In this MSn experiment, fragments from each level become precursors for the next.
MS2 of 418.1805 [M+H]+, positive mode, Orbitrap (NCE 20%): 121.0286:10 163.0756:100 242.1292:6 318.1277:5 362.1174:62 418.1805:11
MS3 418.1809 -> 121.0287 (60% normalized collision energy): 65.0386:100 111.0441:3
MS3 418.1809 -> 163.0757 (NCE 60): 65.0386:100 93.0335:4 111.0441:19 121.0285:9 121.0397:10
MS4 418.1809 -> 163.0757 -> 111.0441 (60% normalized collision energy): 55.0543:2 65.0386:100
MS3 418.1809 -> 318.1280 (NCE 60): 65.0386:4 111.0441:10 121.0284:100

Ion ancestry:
C21H28N3O4S+ -(C14H23N3O2S)-> C7H5O2+
C21H28N3O4S+ -(C11H17N3O2S)-> C10H11O2+ -(C4H4)-> C6H7O2+
C21H28N3O4S+ -(C5H8O2)-> C16H20N3O2S+
{"formula": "C21H27N3O4S", "smiles": "CC(C)Oc1ccc(C(=O)Nc2nc3c(s2)CN(C(=O)OC(C)(C)C)CC3)cc1", "name": "autogramin-2"}
